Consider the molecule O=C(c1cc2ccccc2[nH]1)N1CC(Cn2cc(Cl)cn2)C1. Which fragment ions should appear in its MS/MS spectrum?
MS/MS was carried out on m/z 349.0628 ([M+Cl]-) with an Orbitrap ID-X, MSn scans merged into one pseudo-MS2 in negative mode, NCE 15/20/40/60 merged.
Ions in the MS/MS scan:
m/z	abundance (%)
41.9984	18
100.9910	100
116.0504	54
171.0563	33
313.0853	81
